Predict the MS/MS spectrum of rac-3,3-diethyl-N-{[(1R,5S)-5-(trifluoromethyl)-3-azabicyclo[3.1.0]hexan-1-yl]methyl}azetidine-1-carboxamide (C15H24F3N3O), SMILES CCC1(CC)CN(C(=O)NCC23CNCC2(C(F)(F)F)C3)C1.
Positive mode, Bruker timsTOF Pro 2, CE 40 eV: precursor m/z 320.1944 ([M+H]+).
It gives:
(84.044 3)
(84.081 4)
(94.066 3)
(97.044 4)
(97.102 11)
(98.060 3)
(98.096 3)
(112.112 8)
(114.128 44)
(136.039 3)
(140.107 9)
(144.063 14)
(157.135 23)
(162.053 9)
(164.069 100)
(207.074 25)
